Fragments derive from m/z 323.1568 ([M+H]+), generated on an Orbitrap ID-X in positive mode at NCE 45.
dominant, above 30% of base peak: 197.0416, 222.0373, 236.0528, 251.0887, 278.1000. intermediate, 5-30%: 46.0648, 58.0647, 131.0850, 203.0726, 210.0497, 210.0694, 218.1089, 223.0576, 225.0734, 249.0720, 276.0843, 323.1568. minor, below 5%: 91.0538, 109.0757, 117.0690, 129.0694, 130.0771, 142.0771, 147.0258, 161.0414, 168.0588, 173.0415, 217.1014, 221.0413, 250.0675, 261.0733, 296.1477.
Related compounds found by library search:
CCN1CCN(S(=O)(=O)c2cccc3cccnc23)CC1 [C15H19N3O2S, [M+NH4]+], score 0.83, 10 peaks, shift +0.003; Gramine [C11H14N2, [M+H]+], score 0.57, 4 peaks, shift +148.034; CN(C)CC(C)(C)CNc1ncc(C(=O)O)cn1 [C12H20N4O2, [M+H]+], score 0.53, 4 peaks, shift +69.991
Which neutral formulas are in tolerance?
C17H20F2N2O2 (+0.7 ppm), C10H20F2N8S (-1.4 ppm), C20H22N2S (-2.6 ppm), C14H27ClN2O2S (+4.2 ppm); 23 CHNOPSFCl formulas within 5 ppm
Based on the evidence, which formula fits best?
C20H22N2S
Diagnostic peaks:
58.0647 = dimethyliminium
Unsaturation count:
11
SMILES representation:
CN(C)CCCC1c2ccccc2Sc2ccccc2C1C#N
